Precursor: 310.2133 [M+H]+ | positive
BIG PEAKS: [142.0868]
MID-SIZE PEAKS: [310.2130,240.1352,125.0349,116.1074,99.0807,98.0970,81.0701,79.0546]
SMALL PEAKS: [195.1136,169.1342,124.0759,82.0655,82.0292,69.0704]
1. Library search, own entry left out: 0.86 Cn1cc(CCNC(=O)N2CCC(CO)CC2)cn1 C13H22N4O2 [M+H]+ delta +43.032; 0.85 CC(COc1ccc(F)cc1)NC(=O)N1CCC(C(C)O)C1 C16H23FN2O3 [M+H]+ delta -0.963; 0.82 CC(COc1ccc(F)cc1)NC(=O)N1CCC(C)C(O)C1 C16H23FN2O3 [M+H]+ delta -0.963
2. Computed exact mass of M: 309.2052
3. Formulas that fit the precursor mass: C9H27N9OS (+0.3 ppm), C13H28FN3O4 (-1.2 ppm), C16H27N3O3 (+2.5 ppm), C11H28ClN7O (+5.3 ppm), C14H24FN7 (-5.5 ppm); 14 CHNOPSFCl formulas within 10 ppm
4. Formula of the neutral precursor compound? C16H27N3O3
5. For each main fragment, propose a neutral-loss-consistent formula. 240.1352 C11H18N3O3+, 142.0868 C7H12NO2+, 125.0349 C5H5N2O2+, 116.1074 C6H14NO+, 99.0807 C6H11O+, 98.0970 C6H12N+, 81.0701 C6H9+, 79.0546 C6H7+
6. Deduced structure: CCC(CC)c1cc(CNC(=O)N2CCC(CO)CC2)on1
7. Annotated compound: 4-(hydroxymethyl)-N-{[3-(pentan-3-yl)-1,2-oxazol-5-yl]methyl}piperidine-1-carboxamide
8. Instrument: Bruker timsTOF Pro 2
9. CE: 20/40/60 eV combined
10. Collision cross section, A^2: 182.3
